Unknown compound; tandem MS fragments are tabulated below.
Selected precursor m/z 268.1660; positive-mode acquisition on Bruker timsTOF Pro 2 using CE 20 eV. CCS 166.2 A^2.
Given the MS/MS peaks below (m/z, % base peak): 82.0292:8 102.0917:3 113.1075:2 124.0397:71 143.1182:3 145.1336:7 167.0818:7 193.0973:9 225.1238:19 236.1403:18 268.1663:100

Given [M+H]+, one obtains M = 268.1660 - 1.0073 = 267.1587 Da.
Even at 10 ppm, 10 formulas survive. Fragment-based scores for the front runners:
C13H21N3O3 +1.6 ppm, 100%
C11H23F2N3S +2.4 ppm, 14%
C10H22FN3O4 -2.7 ppm, 23%
C8H22ClN7O +4.8 ppm, 82%
C7H22N7O2P +5.5 ppm, 21%
Looks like C13H21N3O3 is the answer: fragments fit, +1.6 ppm, RDBE 5.
Key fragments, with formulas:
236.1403 C12H18N3O2+, loss of methanol (CH4O)
225.1238 C11H17N2O3+, loss of C2H5N
193.0973 C10H13N2O2+, loss of C3H9NO
167.0818 C8H11N2O2+, loss of C5H11NO
145.1336 C7H17N2O+, loss of C6H5NO2
124.0397 C6H6NO2+, loss of C7H16N2O
82.0292 C4H4NO+, loss of C9H18N2O2
Conclusion: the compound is C(CN1CCN(C(=O)c2c(C)noc2C)CC1)OC, formula C13H21N3O3.
